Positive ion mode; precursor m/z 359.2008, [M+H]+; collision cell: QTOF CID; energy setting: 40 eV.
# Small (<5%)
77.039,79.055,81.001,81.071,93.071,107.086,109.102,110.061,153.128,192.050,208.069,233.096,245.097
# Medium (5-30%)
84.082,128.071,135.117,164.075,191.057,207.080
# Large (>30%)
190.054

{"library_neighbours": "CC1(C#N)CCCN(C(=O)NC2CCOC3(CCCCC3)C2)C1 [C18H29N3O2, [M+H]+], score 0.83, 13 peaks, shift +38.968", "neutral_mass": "358.1926", "formula": "C17H30N2O4S", "fragments": "190.054 C7H12NO3S+, 164.075 C6H14NO2S+, 135.117 C10H15+, 128.071 C6H10NO2+, 84.082 C5H10N+", "smiles": "CS(=O)(=O)C1CCCN(C(=O)NC2CCOC3(CCCCC3)C2)C1"}
